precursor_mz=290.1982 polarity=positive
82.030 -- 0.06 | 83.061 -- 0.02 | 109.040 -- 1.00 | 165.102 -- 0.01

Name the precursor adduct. [M+H]+. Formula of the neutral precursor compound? C15H23N5O. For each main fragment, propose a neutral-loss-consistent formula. 109.040 C5H5N2O+. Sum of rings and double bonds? 7. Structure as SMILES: CCCCn1cc(C(=O)Nc2cnn(C)c2CC)c(C)n1. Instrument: Bruker timsTOF Pro 2. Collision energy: 60 eV. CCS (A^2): 180.5.
